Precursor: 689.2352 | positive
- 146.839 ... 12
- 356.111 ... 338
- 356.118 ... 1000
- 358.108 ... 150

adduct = [2M+Na]+
formula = C17H20ClN3O2
instrument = Bruker timsTOF Pro 2
collision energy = 60 eV
ccs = 267.2
